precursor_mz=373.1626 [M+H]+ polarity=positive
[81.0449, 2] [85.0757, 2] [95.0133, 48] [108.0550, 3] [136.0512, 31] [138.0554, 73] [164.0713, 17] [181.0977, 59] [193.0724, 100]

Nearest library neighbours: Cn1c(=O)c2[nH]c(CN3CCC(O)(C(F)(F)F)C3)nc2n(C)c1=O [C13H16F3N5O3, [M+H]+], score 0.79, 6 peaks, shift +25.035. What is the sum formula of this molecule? C17H20N6O4. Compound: 8-{[4-(furan-2-carbonyl)piperazin-1-yl]methyl}-1,3-dimethyl-2,3,6,7-tetrahydro-1H-purine-2,6-dione. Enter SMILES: Cn1c(=O)c2[nH]c(CN3CCN(C(=O)c4ccco4)CC3)nc2n(C)c1=O. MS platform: Bruker timsTOF Pro 2. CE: 40 eV. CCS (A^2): 182.2.
